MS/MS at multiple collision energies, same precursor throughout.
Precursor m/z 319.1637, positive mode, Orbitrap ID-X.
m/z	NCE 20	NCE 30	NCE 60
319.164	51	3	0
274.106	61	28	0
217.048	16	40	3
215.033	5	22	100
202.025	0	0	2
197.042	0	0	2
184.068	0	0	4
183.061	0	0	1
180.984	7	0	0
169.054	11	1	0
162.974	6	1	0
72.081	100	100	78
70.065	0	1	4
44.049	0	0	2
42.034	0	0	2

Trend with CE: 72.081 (C4H10N+) dominant early, 215.033 (C13H8FS+) dominant late.
Precursor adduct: [M+H]+
Key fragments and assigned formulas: 274.106 C16H17FNS+; 217.048 C13H10FS+; 215.033 C13H8FS+; 72.081 C4H10N+
Empirical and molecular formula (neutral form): C18H23FN2S
In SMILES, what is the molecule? CN(C)CCN(C)Cc1ccccc1Sc1ccccc1F
